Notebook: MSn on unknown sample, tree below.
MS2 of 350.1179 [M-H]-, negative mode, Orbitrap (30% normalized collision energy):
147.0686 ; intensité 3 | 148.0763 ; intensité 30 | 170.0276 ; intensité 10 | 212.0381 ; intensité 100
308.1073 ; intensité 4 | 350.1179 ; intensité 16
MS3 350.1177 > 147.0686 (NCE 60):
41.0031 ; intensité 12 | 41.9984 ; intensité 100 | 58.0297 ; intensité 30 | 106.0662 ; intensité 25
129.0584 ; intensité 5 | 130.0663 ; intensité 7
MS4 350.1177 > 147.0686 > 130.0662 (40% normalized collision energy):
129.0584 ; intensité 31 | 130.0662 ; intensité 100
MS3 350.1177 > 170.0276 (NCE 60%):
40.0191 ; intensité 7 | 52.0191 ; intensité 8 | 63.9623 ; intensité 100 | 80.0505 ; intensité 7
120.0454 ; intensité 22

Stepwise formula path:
C16H20N3O4S- -(C7H11N2O3S)-> C9H9NO- -(HO)-> C9H8N-
C16H20N3O4S- -(C9H12N2O2)-> C7H8NO2S-
formula: C16H21N3O4S
smiles: CC(=O)Nc1cc(S(=O)(=O)N2CCN(C3CC3)C(=O)C2)ccc1C
